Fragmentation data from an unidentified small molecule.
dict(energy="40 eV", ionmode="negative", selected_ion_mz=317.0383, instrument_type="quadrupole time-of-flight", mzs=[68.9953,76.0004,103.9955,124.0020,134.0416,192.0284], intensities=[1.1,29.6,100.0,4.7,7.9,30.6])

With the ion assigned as [M-H]-, the free molecule has mass 317.0383 + 1.0073 = 318.0456.
Against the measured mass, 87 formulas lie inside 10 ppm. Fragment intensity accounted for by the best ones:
C7H10ClF3N6O3 +0.2 ppm, 100%
C13H10F4N2OS +1.8 ppm, 100%
C12H9F3N2O5 -2.5 ppm, 100%
Explained-intensity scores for C13H10F4N2OS and C12H9F3N2O5 are indistinguishable; the molecular formula is C13H10F4N2OS (+1.8 ppm, RDBE 8).
Product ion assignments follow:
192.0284 C10H7FNS-, loss of C3H2F3NO
124.0020 C3HF3NO-, loss of C10H8FNS
103.9955 C3F2NO-, loss of C10H9F2NS
76.0004 C2F2N-, loss of C11H9F2NOS
Fragment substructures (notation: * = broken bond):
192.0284 *c1cnc(Cc2ccc(F)cc2)s1
124.0020 *C(=O)NCC(F)(F)F
Taken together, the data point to O=C(NCC(F)(F)F)c1cnc(Cc2ccc(F)cc2)s1 (C13H10F4N2OS).
